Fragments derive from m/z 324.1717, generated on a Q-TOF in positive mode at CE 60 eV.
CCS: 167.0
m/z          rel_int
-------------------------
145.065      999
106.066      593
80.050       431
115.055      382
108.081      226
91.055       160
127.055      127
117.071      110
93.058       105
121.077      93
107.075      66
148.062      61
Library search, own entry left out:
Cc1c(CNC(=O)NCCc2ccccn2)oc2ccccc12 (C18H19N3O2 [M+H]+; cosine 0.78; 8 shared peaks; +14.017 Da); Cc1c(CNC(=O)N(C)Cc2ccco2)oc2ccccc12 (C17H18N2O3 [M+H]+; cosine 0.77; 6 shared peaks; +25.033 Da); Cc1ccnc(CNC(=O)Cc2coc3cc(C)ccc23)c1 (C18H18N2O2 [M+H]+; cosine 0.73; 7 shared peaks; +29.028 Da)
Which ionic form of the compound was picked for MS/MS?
[M+H]+
MONOISOTOPIC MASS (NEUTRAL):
323.1634
Formula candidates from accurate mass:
C13H27Cl2N5 (+0.2 ppm), C14H24F3N3S (+0.4 ppm), C19H21N3O2 (+3.2 ppm), C11H22F5N3O2 (+3.7 ppm), C24H21N (-9.2 ppm); 27 CHNOPSFCl formulas within 10 ppm
Molecular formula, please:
C19H21N3O2
Identify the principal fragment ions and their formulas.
145.065 C10H9O+; 127.055 C10H7+; 117.071 C9H9+; 115.055 C9H7+; 108.081 C7H10N+; 106.066 C7H8N+; 91.055 C7H7+; 80.050 C5H6N+
Connectivity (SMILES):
Cc1c(CNC(=O)N(C)C(C)c2cccnc2)oc2ccccc12
